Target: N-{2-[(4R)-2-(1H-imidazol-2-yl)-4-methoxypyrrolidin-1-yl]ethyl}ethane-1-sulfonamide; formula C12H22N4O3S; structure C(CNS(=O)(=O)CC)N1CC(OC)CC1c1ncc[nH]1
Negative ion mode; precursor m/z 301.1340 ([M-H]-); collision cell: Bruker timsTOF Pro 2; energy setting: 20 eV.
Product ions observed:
93.002;0.04 C2H5O2S-
108.013;0.16 C2H6NO2S-
117.046;0.02 C7H5N2-
123.023;0.10 C2H7N2O2S-
148.088;0.05 C8H10N3-
151.055;0.37 C4H11N2O2S-
160.088;0.04 C9H10N3-
177.115;0.05 C9H13N4-
201.070;0.04 C8H13N2O2S-
209.141;0.51 C10H17N4O-
233.097;0.03 C9H17N2O3S-
269.109;0.17 C11H17N4O2S-
301.135;1.00 C12H21N4O3S-
Collision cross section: 168.6
